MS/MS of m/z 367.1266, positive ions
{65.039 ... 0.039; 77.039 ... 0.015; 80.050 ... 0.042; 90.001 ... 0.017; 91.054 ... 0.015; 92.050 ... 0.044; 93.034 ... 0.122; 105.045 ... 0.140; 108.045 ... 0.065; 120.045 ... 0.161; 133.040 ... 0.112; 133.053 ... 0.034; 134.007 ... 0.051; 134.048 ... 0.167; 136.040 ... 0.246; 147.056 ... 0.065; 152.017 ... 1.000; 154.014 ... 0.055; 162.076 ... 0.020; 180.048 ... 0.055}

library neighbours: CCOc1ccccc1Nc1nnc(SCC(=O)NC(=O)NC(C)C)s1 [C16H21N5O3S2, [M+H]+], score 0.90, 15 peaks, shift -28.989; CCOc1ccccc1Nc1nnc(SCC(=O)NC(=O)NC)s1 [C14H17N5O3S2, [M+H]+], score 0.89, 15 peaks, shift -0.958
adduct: [M+H]+
candidate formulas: C16H22N4O2S2 (+2.5 ppm), C9H22F3N6O2PS (-5.9 ppm), C11H20F2N8S2 (-7.4 ppm); 116 CHNOPSFCl formulas within 10 ppm
formula: C16H22N4O2S2
rdbe: 8
smiles: CCOc1ccccc1Nc1nnc(SCC(=O)NC(C)(C)C)s1
instrument: Bruker timsTOF Pro 2
collision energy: 60 eV
ccs: 193.2
